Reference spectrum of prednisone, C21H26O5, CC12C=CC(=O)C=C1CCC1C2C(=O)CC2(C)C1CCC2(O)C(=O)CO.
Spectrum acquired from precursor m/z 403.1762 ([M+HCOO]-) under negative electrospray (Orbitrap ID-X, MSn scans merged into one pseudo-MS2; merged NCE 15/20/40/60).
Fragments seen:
m_z = { 121.0656,122.0371,123.0449,125.0605,136.0526,137.0604,149.0604,151.0760,187.0759,284.1409,285.1489,297.1485,299.1643,325.1433,327.1591,357.1697 };
y = { 5,5,19,4,9,10,18,6,6,6,6,6,20,8,100,4 };
assignment = ["C8H9O-","C7H6O2-","C7H7O2-","C7H9O2-","C8H8O2-","C8H9O2-","C9H9O2-","C9H11O2-","C12H11O2-","C18H20O3-","C18H21O3-","C19H21O3-","C19H23O3-","C20H21O4-","C20H23O4-","C21H25O5-"]
